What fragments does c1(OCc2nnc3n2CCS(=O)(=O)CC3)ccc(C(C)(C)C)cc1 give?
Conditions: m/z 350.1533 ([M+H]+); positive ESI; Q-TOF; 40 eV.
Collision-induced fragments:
108.0560 3 (C5H6N3+) / 122.0717 6 (C6H8N3+) / 124.0511 13 (C5H6N3O+) / 136.0877 100 (C7H10N3+) / 200.0496 5 / 201.0574 24 / 202.0981 2 (C11H12N3O+) / 212.1193 4 (C13H14N3+) / 228.1138 4 (C13H14N3O+) / 229.1207 3 / 230.1300 3 (C13H16N3O+) / 270.1610 2 (C16H20N3O+) / 294.0919 14 (C13H16N3O3S+) / 350.1545 7 (C17H24N3O3S+)
